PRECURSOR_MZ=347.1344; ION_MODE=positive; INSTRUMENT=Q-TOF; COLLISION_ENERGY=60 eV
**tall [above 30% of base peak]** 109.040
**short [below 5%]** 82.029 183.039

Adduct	[M+H]+
Formula	C17H19FN4OS
Fragments	109.040 C5H5N2O+
Smiles	Cc1c(F)ccc2sc(NC(=O)c3cnn(C(C)(C)C)c3C)nc12
